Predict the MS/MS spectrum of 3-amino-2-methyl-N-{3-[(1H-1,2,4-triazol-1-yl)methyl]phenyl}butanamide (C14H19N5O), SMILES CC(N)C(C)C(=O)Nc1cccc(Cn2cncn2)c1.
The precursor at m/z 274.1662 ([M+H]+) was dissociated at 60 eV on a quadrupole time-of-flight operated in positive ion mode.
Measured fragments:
[70.041:5]|[77.039:41]|[78.035:3]|[79.055:32]|[80.050:3]|[81.071:3]|[89.039:8]|[90.047:3]|[91.055:16]|[93.058:12]|[103.055:2]|[104.050:2]|[106.066:100]|[107.050:3]|[108.081:18]|[115.055:4]|[118.066:4]|[119.073:3]|[132.045:3]|[146.061:3]
